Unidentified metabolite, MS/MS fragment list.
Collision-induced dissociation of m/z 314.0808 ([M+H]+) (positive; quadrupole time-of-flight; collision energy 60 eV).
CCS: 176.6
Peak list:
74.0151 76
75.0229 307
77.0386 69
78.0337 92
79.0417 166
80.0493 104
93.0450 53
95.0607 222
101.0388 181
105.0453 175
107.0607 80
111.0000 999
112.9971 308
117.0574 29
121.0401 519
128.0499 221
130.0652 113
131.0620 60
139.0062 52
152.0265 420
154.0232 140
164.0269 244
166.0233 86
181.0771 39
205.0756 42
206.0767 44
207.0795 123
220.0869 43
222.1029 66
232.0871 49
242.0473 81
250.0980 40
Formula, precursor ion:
C15H13ClN5O+
Calculated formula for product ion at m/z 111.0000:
C6H4Cl+
m/z 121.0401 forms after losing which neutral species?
C9H8ClN3
So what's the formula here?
C15H12ClN5O
Proposed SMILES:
Cc1c(C(=O)Nc2ccncc2)nnn1-c1ccccc1Cl
